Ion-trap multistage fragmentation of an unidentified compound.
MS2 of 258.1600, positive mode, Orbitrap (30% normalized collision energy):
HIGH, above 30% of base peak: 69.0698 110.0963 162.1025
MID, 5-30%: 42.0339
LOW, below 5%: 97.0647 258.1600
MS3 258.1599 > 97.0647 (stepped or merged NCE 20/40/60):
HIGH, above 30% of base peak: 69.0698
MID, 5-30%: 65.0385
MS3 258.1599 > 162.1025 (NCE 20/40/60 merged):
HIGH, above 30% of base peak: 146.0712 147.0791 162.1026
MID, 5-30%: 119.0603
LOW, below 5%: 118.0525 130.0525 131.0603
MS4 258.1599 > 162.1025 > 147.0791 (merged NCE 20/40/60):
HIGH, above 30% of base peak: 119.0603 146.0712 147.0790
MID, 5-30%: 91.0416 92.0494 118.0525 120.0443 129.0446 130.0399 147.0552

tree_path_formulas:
C15H20N3O+ -(C9H11N3)-> C6H9O+
C15H20N3O+ -(C6H8O)-> C9H12N3+ -(CH3)-> C8H9N3+
Adduct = [M+H]+
Formula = C15H19N3O
Smiles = CN(C(=O)C1CCCC1)c1nc2ccccc2n1C
Name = N-methyl-N-(1-methyl-1H-1,3-benzodiazol-2-yl)cyclopentanecarboxamide
